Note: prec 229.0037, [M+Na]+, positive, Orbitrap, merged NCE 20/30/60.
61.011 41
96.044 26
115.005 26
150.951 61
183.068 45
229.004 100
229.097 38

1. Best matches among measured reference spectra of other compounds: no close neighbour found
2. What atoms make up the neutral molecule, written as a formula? C9H6N2O2S
3. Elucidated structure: O=C(O)c1csc(-c2ccccn2)n1
